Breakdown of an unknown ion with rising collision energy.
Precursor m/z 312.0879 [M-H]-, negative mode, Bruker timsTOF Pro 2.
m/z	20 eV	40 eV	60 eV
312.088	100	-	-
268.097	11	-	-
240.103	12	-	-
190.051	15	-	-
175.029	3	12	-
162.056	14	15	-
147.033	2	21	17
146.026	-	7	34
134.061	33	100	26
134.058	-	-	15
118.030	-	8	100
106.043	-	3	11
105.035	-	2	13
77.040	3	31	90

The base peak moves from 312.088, C17H14NO5-, at the lowest energy to 118.030, C7H4NO-, at the highest.
FRAGMENTS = 268.097 C16H14NO3-; 240.103 C15H14NO2-; 190.051 C10H8NO3-; 175.029 C9H5NO3-; 147.033 C8H5NO2-; 146.026 C8H4NO2-; 134.061 C8H8NO-; 118.030 C7H4NO-
FORMULA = C17H15NO5
SMILES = CN(Cc1ccc2c(c1)OCO2)C(=O)c1cccc(C(=O)O)c1
